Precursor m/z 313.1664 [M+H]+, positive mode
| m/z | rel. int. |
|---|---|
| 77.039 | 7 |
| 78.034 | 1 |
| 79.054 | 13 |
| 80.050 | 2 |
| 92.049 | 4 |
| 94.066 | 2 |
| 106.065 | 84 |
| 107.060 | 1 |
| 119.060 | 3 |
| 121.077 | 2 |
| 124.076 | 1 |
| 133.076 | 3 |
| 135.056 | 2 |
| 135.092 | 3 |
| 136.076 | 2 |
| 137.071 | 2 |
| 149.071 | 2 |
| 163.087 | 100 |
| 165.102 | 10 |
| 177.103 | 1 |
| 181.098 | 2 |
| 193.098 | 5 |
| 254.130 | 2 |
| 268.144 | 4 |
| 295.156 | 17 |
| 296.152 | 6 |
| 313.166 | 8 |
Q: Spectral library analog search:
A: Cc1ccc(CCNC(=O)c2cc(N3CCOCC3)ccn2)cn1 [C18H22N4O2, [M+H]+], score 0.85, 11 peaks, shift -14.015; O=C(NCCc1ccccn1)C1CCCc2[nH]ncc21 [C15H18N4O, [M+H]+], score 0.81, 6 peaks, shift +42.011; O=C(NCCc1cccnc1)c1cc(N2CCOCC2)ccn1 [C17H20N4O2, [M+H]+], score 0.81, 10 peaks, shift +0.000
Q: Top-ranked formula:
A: C17H20N4O2
Q: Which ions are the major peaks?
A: 295.156 C17H19N4O+, 165.102 C9H13N2O+, 163.087 C9H11N2O+, 106.065 C7H8N+, 77.039 C6H5+
Q: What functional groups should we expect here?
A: amide, pyridine, morpholine
Q: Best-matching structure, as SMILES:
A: Cc1cccc(CNC(=O)c2cc(N3CCOCC3)ccn2)n1
Q: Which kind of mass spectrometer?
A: Bruker timsTOF Pro 2
Q: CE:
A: 40 eV
Q: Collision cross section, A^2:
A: 178.1
